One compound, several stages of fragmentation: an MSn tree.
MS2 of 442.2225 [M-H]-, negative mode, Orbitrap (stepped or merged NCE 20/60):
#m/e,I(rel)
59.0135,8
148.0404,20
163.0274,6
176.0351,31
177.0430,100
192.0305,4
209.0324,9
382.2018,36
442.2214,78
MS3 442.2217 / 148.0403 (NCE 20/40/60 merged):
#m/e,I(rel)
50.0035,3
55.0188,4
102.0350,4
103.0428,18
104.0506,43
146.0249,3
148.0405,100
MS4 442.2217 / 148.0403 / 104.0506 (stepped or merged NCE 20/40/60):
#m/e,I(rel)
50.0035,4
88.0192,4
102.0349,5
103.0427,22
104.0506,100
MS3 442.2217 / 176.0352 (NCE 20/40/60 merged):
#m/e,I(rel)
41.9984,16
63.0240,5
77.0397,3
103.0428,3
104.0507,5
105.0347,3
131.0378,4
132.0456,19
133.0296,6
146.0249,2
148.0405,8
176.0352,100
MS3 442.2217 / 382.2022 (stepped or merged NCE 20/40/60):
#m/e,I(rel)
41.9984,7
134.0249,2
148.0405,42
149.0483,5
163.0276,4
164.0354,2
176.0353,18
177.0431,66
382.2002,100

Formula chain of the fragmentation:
C25H32NO6-, minus C17H26O4 gives C8H6NO2-, minus CO2 gives C7H6N-
C25H32NO6-, minus C16H26O3 gives C9H6NO3-
C25H32NO6-, minus C2H4O2 gives C23H28NO4-
{"formula": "C25H33NO6", "smiles": "CC(=O)OC1C(O)CC2(C)C(CCC(C)C23Cc2c(O)cc4c(c2O3)CNC4=O)C1(C)C", "name": "Chartarlactam K"}
